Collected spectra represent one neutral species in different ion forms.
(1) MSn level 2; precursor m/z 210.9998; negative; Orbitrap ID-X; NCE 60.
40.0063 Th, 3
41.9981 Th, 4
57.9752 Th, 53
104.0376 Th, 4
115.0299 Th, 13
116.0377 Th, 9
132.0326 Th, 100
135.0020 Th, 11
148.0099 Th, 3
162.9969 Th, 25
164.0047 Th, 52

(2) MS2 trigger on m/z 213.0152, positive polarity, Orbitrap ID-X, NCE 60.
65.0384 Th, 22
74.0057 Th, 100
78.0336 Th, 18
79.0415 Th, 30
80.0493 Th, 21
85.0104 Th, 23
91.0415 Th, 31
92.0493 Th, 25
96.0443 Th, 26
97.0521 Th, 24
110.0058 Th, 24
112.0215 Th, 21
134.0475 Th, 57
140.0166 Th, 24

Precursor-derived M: 212.0071 from 210.9998 as [M-H]-; 212.0079 from 213.0152 as [M+H]+.
FORMULA: C8H8N2OS2
FRAGMENTS: from the [M-H]- precursor, 164.0047 C7H4N2OS-, 162.9969 C7H3N2OS-, 135.0020 C6H3N2S-, 115.0299 C7H3N2-, 57.9752 CNS-
SMILES: CSC1=N[S+]([O-])c2ccccc2N1
